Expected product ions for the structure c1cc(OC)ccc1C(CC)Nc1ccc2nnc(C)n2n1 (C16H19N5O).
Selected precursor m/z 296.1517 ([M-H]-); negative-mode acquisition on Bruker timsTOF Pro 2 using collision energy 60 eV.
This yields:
252.090 221
208.054 30
182.049 42
171.057 27
145.041 67
144.045 26
133.052 638
118.030 999
106.041 171
105.044 57
92.026 55
90.035 43
